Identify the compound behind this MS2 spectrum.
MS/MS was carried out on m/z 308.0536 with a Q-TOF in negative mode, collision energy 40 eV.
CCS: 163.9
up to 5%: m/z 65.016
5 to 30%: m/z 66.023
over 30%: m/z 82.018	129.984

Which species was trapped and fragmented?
[M-H]-
How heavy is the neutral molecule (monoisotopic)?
309.0606
Elemental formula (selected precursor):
C13H14N3O2S2-
Elemental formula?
C13H15N3O2S2
Unsaturation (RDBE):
8
Structural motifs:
aniline nitrogen; sulfonamide; thioether; benzene ring; imidazole
Output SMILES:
CC1Sc2ccccc2N(S(=O)(=O)c2c[nH]cn2)C1C
